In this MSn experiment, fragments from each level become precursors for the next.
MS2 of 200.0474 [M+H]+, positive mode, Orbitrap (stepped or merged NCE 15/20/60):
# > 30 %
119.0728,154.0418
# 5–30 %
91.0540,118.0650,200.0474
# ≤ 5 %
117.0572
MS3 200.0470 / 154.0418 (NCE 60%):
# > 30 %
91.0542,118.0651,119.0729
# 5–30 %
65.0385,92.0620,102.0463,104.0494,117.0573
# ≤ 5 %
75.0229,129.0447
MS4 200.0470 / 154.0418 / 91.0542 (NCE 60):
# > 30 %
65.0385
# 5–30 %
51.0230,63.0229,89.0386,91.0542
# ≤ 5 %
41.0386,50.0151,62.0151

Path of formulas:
C9H11ClNO2+, minus CH2O2 gives C8H9ClN+, minus CH2ClN gives C7H7+
1. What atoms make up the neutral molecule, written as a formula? C9H10ClNO2
2. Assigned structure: C(c1ccccc1Cl)C(N)C(=O)O
